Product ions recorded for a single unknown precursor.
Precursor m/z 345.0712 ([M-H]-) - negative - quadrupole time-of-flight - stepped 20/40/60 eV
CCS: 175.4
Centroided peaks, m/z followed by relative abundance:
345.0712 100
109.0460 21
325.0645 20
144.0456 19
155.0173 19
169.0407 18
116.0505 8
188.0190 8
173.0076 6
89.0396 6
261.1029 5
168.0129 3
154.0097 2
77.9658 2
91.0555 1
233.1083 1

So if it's [M-H]-, the molecule itself is 345.0712 + 1.0073 = 346.0785 Da.
Accurate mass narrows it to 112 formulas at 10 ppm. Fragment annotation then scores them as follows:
C17H15FN2O3S -0.8 ppm, 100%
C8H17F2N6O3PS -1.1 ppm, 98%
C12H16ClFN6OS +1.7 ppm, 97%
C11H16FN6O2PS +2.2 ppm, 100%
Equal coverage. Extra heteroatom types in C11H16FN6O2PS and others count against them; C17H15FN2O3S stands (-0.8 ppm, RDBE 11).
Fragment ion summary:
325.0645 C17H13N2O3S-, loss of hydrogen fluoride (FH)
188.0190 C7H7FNO2S-, loss of C10H7NO
173.0076 C7H6FO2S-, loss of C10H8N2O
168.0129 C7H6NO2S-, loss of C10H8FNO
155.0173 C7H7O2S-, loss of C10H7FN2O
144.0456 C9H6NO-, loss of C8H8FNO2S
116.0505 C8H6N-, loss of C9H8FNO3S
109.0460 C7H6F-, loss of C10H8N2O3S
89.0396 C7H5-, loss of C10H9FN2O3S
Candidate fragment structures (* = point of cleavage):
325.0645 *c1cc(C)ccc1S(=O)(=O)NCc1cc(=O)[nH]c2ccccc12
188.0190 *NS(=O)(=O)c1ccc(C)cc1F
173.0076 *S(=O)(=O)c1ccc(C)cc1F
168.0129 *NS(=O)(=O)c1ccc(C)cc1*
Conclusion: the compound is Cc1ccc(S(=O)(=O)NCc2cc(=O)[nH]c3ccccc23)c(F)c1, formula C17H15FN2O3S.
